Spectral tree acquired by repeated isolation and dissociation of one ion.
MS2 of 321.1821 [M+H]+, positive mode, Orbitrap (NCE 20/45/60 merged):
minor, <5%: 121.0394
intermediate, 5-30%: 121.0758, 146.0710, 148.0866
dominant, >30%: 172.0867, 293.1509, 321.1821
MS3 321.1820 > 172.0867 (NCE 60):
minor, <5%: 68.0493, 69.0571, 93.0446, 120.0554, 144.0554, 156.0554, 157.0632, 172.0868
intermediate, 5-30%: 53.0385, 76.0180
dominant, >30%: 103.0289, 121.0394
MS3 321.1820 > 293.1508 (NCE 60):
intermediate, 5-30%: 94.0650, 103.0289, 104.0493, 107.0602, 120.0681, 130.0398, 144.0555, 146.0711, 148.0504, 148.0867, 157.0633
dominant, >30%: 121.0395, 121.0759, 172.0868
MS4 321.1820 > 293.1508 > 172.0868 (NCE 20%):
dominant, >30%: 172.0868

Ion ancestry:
C18H21N6+ -(C8H11N3)-> C10H10N3+
C18H21N6+ -(C2H4)-> C16H17N6+ -(C6H7N3)-> C10H10N3+
1. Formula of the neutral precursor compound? C18H20N6
2. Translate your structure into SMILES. N#Cc1cccc(N2CCN(c3cc(C4CCC4)ncn3)CC2)n1
